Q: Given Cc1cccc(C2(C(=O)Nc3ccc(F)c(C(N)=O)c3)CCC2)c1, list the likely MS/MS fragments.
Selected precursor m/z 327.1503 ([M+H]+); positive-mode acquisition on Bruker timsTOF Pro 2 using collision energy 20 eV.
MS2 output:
131.0860 ... 62 "C10H11+"
145.1017 ... 54 "C11H13+"
155.0621 ... 39 "C7H8FN2O+"
309.1392 ... 20 "C19H18FN2O+"
310.1244 ... 71 "C19H17FNO2+"
327.1506 ... 100 "C19H20FN2O2+"
